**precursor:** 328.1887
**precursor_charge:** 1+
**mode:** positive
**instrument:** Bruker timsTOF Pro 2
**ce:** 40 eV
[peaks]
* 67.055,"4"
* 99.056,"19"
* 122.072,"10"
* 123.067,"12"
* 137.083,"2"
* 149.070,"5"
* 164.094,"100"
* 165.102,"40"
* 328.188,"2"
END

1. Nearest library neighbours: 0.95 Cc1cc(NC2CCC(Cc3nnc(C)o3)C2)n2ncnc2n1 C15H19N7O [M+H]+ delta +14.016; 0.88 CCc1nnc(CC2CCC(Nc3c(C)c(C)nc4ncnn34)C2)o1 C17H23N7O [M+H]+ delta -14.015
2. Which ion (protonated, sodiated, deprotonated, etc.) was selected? [M+H]+
3. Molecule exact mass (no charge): 327.1808
4. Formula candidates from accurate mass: C18H24F3NO (+1.3 ppm), C16H21N7O (+2.0 ppm), C10H23F2N7O3 (-5.0 ppm), C18H30ClNS (+8.2 ppm); 31 CHNOPSFCl formulas within 10 ppm
5. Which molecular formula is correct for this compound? C16H21N7O
6. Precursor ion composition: C16H22N7O+
7. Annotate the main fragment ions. 165.102 C9H13N2O+; 164.094 C7H10N5+; 149.070 C8H9N2O+; 122.072 C6H8N3+; 99.056 C4H7N2O+
8. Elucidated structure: CCc1cc(NC2CCC(Cc3nnc(C)o3)C2)n2ncnc2n1
